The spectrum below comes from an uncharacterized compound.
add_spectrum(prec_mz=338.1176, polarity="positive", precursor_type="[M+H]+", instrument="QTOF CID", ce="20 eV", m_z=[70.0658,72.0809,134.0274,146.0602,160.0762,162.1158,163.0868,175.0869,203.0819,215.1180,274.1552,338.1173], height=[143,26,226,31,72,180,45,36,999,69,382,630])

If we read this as [M+H]+, the neutral should be 338.1176 - 1.0073 = 337.1103 Da.
68 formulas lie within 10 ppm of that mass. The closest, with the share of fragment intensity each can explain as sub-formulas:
C15H19N3O4S +2.1 ppm, 100%
C13H24NO5PS -2.8 ppm, 95%
C14H24ClNO4S -3.4 ppm, 95%
C11H23F3NO3PS +4.4 ppm, 95%
C9H20N7O3PS +5.1 ppm, 100%
Rather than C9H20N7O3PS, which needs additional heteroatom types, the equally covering C15H19N3O4S is selected (+2.1 ppm, RDBE 8).
Main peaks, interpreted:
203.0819 C11H11N2O2+, loss of C4H9NO2S
175.0869 C10H11N2O+, loss of C5H9NO3S
163.0868 C9H11N2O+, loss of C6H9NO3S
160.0762 C10H10NO+, loss of C5H10N2O3S
146.0602 C9H8NO+, loss of C6H12N2O3S
134.0274 C4H8NO2S+, loss of C11H12N2O2
70.0658 C4H8N+, loss of C11H12N2O4S; pyrrolinium (proline/pyrrolidine immonium)
We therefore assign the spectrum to O=C1CC(c2ccc(NS(=O)(=O)N3CCCC3)cc2)CC(=O)N1, a compound of formula C15H19N3O4S.
